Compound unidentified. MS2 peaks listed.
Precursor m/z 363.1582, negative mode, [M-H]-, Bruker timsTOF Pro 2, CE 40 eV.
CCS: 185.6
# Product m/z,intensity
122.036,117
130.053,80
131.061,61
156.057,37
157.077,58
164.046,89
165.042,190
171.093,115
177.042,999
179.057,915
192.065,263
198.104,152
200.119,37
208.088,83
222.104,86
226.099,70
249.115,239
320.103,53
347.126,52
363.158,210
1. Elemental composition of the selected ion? C19H19N6O2-
2. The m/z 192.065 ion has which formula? C8H8N4O2-
3. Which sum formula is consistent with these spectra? C19H20N6O2
4. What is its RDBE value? 13
5. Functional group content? nitrile, benzene ring, piperidine, imidazole, pyrimidine
6. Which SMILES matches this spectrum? Cn1c(N2CCCC(c3nc4ccccc4[nH]3)C2)c(C#N)c(=O)n(C)c1=O
